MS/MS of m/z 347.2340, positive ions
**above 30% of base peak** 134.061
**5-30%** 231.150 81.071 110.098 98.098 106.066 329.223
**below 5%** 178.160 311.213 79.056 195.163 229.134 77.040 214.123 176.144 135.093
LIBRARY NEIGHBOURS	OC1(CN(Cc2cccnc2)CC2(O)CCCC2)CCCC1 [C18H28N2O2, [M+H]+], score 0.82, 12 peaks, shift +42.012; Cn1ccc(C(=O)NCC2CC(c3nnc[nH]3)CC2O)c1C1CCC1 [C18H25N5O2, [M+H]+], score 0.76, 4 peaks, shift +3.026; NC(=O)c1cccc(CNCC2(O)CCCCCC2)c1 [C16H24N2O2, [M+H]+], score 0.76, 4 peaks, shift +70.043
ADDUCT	[M+H]+
FORMULA	C20H30N2O3
GROUPS	amide, alcohol, tertiary amine, benzene ring
SMILES	NC(=O)c1cccc(CN(CC2(O)CCCC2)CC2(O)CCCC2)c1
INSTRUMENT	Bruker timsTOF Pro 2
COLLISION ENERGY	40 eV
CCS	184.0
